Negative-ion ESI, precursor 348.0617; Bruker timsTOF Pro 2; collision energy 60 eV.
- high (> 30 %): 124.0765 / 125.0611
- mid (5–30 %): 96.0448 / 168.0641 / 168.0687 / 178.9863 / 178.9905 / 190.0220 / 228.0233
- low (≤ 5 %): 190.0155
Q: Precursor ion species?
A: [M-H]-
Q: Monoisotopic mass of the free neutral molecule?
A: 349.0693
Q: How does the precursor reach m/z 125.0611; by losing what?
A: C8H5ClF3NO
Q: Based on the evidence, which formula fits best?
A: C15H15ClF3NO3
Q: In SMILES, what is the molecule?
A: O=C(NC1CCC(C(=O)O)CC1)c1cc(Cl)cc(C(F)(F)F)c1
